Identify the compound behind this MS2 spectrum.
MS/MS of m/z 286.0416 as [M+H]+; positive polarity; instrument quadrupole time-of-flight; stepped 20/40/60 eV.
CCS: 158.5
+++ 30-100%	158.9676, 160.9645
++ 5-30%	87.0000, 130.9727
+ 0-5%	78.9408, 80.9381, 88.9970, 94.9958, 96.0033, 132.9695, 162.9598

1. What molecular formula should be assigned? C11H12ClN3O2S
2. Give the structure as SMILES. Cc1noc(CN(C)C(=O)c2scc(C)c2Cl)n1
3. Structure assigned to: 3-chloro-N,4-dimethyl-N-[(3-methyl-1,2,4-oxadiazol-5-yl)methyl]thiophene-2-carboxamide
